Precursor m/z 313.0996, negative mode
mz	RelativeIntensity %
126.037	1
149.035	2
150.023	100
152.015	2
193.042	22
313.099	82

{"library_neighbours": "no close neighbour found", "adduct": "[M-H]-", "formula": "C17H15FN2O3", "smiles": "Oc1ccc(-c2noc(CC(O)Cc3ccccc3)n2)c(F)c1", "name": "3-fluoro-4-[5-(2-hydroxy-3-phenylpropyl)-1,2,4-oxadiazol-3-yl]phenol", "instrument": "Bruker timsTOF Pro 2", "collision_energy": "20 eV", "ccs": "179.3"}
